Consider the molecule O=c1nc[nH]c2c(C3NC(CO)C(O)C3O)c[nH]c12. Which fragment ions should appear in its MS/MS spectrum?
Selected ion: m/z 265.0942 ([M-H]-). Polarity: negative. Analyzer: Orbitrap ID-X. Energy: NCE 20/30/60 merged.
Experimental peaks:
176.0457=1.00 C8H6N3O2-
265.0929=0.92 C11H13N4O4-
105.0453=0.53
133.0401=0.24 C7H5N2O-
146.0354=0.07 C7H4N3O-
104.0375=0.05
91.0296=0.05
118.0406=0.04 C6H4N3-
134.0354=0.04 C6H4N3O-
148.0509=0.03 C7H6N3O-
78.0344=0.03 C5H4N-
161.0462=0.03 C7H5N4O-
103.0297=0.02
147.0433=0.02 C7H5N3O-
